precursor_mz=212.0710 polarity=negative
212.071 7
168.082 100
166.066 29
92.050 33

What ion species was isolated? [M-H]-. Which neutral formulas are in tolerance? C5H15N3O4S (-0.2 ppm), C8H12ClN5 (+0.7 ppm), C8H11F4NO (+2.8 ppm), C13H11NO2 (-3.3 ppm), C6H8FN7O (+3.9 ppm); 6 CHNOPSFCl formulas within 5 ppm. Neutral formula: C13H11NO2. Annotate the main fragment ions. 168.082 C12H10N-; 166.066 C12H8N-; 92.050 C6H6N-. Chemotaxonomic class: Benzene and substituted derivatives / Benzoic acids and derivatives. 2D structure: O=C(O)c1ccccc1Nc1ccccc1. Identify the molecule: N-phenylanthranilic acid. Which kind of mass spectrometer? Orbitrap ID-X, MSn scans merged into one pseudo-MS2. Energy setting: NCE 20/30/40/60 merged.
